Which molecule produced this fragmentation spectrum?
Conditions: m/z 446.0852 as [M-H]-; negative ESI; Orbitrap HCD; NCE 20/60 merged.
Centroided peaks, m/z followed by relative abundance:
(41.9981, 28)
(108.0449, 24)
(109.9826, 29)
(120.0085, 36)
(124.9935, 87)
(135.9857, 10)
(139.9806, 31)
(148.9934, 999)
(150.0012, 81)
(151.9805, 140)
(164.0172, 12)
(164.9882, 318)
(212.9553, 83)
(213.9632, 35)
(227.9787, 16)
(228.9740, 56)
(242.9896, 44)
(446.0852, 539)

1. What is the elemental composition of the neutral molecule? C20H21N3O5S2
2. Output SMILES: COc1cccc(NC(=O)C2CCN(S(=O)(=O)c3ccc4[nH]c(=O)sc4c3)CC2)c1
